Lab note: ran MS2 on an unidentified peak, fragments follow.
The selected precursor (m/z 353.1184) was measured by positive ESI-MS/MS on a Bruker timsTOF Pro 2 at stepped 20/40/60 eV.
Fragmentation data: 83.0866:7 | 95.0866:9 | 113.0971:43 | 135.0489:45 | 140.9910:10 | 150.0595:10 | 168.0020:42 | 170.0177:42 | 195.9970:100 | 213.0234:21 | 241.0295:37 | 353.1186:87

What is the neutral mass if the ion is [M+H]+? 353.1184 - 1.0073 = 352.1111 Da.
101 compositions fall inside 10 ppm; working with C16H18ClFN4O2 (+2.5 ppm; RDBE 9).
Taking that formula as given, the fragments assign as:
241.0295 C9H7ClFN4O+, loss of C7H12O
113.0971 C7H13O+, loss of C9H6ClFN4O
95.0866 C7H11+, loss of C9H8ClFN4O2
83.0866 C6H11+, loss of C10H8ClFN4O2
Final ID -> c1(-n2cc(C(=O)NC3(CCC)CCOC3)nn2)cccc(Cl)c1F | C16H18ClFN4O2
